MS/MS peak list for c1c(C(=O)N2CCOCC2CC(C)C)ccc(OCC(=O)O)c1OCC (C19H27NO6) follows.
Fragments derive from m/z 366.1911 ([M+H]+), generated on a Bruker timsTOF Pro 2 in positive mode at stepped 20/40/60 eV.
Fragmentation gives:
(109.0293 : 6)
(137.0238 : 31)
(149.0241 : 7)
(165.0551 : 18)
(177.0189 : 5)
(195.0297 : 19)
(223.0610 : 100)
(366.1925 : 57)
CCS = 192.5
